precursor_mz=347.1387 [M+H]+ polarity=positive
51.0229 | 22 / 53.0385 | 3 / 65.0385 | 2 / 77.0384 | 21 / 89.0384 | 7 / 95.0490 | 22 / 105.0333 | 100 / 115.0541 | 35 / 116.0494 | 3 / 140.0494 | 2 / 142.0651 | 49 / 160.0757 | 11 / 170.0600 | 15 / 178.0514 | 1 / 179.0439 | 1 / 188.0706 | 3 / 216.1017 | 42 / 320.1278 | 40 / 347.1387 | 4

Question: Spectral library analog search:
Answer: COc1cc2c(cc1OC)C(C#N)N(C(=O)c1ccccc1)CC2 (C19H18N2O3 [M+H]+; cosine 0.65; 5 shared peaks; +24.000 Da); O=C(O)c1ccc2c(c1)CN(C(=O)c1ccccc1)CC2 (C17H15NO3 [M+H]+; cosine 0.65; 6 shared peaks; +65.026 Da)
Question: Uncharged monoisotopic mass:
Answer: 346.1317
Question: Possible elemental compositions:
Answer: C13H28ClO6P (+0.6 ppm), C21H18N2O3 (-0.9 ppm), C13H22N4O5S (+1.0 ppm), C15H24Cl2N4O (-3.7 ppm), C11H27N2O6PS (-3.8 ppm); 40 CHNOPSFCl formulas within 5 ppm
Question: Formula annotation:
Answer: C21H18N2O3
Question: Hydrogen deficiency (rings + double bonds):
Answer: 14
Question: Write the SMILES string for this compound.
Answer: CCOC(=O)CC1(C#N)c2ccccc2C=CN1C(=O)c1ccccc1
Question: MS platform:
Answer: Orbitrap ID-X, MSn scans merged into one pseudo-MS2
Question: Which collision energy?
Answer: NCE 15/20/40/60 merged
